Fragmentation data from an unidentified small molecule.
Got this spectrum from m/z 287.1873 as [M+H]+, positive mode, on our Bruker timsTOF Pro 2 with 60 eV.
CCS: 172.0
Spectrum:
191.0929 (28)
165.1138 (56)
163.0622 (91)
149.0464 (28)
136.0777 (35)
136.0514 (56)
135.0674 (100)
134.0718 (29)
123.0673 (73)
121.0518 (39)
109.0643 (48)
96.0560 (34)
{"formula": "C16H22N4O", "smiles": "O=C(CC1C=CCCC1)Nc1cncnc1N1CCCC1"}
